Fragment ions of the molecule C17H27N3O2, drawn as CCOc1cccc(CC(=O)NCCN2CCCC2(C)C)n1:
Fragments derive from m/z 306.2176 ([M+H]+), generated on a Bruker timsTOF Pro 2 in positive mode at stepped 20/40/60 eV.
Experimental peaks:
108.045 : 20 | 135.056 : 25 | 136.041 : 22 | 143.155 : 10 | 164.072 : 25
179.083 : 26 | 207.114 : 41 | 306.218 : 100
CCS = 176.9
